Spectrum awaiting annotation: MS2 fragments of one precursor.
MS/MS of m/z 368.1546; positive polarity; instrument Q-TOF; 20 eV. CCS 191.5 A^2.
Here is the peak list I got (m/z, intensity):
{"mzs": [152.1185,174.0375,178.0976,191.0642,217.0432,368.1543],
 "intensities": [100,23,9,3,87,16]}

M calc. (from [M+H]+): 368.1546 - 1.0073 = 367.1473 Da
Accurate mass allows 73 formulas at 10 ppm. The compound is C19H21N5OS (+1.7 ppm, 12 rings plus double bonds).
Given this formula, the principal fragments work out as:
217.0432 C11H9N2OS+, loss of C8H13N3
178.0976 C9H12N3O+, loss of C10H10N2S
174.0375 C10H8NS+, loss of C9H14N4O
152.1185 C8H14N3+, loss of C11H8N2OS
Substructures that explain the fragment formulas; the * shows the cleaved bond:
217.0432 *C(=O)NCc1csc(-c2ccccc2)n1
178.0976 *C(=O)N1CCC(c2ccn[nH]2)CC1
174.0375 *Cc1csc(-c2ccccc2)n1
152.1185 *N1CCC(c2ccn[nH]2)CC1
Identified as O=C(NCc1csc(-c2ccccc2)n1)N1CCC(c2ccn[nH]2)CC1 (molecular formula C19H21N5OS).
